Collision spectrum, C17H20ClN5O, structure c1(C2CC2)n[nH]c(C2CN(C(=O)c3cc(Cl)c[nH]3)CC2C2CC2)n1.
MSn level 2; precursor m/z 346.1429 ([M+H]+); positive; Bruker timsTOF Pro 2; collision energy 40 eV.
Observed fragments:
110.072 16 C5H8N3+
110.097 11 C7H12N+
122.072 4 C6H8N3+
123.079 3 C8H11O+
124.087 4 C6H10N3+
127.990 9 C5H3ClNO+
136.088 12 C7H10N3+
148.088 12 C8H10N3+
160.088 5 C9H10N3+
162.103 3 C9H12N3+
163.099 2
174.103 4 C10H12N3+
176.119 8 C10H14N3+
188.119 19 C11H14N3+
190.134 100 C11H16N3+
202.135 11
216.114 4 C12H14N3O+
217.145 3 C12H17N4+
219.161 76 C12H19N4+
245.140 5 C13H17N4O+
CCS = 184.9
